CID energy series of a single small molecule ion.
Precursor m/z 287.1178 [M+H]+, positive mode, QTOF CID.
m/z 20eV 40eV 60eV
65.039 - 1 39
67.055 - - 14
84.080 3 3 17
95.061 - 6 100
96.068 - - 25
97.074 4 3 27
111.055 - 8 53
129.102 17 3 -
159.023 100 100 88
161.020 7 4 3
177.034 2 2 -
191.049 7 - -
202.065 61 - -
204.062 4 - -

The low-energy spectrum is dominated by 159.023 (C5H7N2O2S+), the high-energy spectrum by 95.061 (C5H7N2+).
What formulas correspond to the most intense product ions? 202.065 C7H12N3O2S+; 159.023 C5H7N2O2S+; 129.102 C6H13N2O+; 111.055 C5H7N2O+; 96.068 C5H8N2+; 95.061 C5H7N2+
Assigned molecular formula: C11H18N4O3S
Assigned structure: Cc1n[nH]c(C)c1S(=O)(=O)N(C)CC(=O)NC1CC1
